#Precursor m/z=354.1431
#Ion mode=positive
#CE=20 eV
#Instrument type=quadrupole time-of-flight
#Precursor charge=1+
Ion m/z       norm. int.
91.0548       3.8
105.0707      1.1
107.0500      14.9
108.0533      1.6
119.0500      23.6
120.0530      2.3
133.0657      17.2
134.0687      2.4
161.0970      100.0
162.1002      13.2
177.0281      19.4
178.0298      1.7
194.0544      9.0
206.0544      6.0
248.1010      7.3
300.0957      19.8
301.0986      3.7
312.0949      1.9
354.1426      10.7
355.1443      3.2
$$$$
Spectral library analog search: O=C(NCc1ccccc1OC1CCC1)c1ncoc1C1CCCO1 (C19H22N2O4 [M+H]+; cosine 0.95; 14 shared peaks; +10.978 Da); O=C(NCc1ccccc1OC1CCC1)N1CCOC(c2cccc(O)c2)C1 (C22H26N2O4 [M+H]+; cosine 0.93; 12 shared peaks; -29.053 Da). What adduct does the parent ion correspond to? [M+H]+. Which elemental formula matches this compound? C17H18F3N3O2. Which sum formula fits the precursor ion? C17H19F3N3O2+. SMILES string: O=C(NCc1ccccc1OC1CCC1)c1cnn(CC(F)(F)F)c1.
